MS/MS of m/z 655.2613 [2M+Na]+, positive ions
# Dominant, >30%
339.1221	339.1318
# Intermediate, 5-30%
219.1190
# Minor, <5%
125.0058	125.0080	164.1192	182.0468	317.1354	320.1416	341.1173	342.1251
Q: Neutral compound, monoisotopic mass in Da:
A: 316.1358
Q: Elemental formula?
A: C16H20N4OS
Q: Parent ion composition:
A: C32H40N8NaO2S2+
Q: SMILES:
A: Cc1ccc(C(=O)N2CCC(c3nnc4n3CCC4)CC2)s1
Q: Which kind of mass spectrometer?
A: Bruker timsTOF Pro 2
Q: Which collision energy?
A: 60 eV
